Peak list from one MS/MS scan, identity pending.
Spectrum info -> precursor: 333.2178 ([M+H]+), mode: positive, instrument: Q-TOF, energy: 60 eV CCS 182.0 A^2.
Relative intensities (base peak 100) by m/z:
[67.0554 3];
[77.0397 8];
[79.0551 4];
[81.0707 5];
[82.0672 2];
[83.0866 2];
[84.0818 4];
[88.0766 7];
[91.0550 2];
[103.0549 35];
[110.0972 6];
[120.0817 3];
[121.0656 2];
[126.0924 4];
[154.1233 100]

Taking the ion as [M+H]+, the neutral mass is 333.2178 - 1.0073 = 332.2105 Da.
Accurate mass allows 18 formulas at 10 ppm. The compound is C19H28N2O3 (+1.6 ppm, 7 rings plus double bonds).
Assigned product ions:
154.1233 C9H16NO+, loss of C10H13NO2
110.0972 C7H12N+, loss of C12H17NO3
103.0549 C8H7+, loss of C11H22N2O3
88.0766 C4H10NO+, loss of C15H19NO2
81.0707 C6H9+, loss of C13H20N2O3
79.0551 C6H7+, loss of C13H22N2O3
77.0397 C6H5+, loss of C13H24N2O3; phenyl
Each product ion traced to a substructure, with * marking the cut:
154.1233 *C1(N2CCOCC2)CCCC1
103.0549 *CC(*)c1ccccc1
88.0766 *N1CCOCC1
81.0707 *CC1(*)CCCC1
Annotated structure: N-(2-hydroxy-1-phenylethyl)-2-[1-(morpholin-4-yl)cyclopentyl]acetamide (C19H28N2O3), O=C(CC1(N2CCOCC2)CCCC1)NC(CO)c1ccccc1
Some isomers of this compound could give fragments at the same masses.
